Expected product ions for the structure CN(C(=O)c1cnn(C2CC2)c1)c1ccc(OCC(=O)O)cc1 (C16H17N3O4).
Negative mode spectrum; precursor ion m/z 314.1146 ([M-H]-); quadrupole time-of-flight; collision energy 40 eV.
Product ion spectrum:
| Mass | Rel. Int. [%] | Annotation |
| :--- | :--- | :--- |
| 107.038 | 17 | C6H5NO- |
| 133.041 | 2 | C7H5N2O- |
| 134.025 | 2 | C7H4NO2- |
| 200.083 | 3 | C11H10N3O- |
| 240.078 | 29 | C13H10N3O2- |
| 241.086 | 100 |  |
| 256.110 | 40 | C14H14N3O2- |
Collision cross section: 172.6
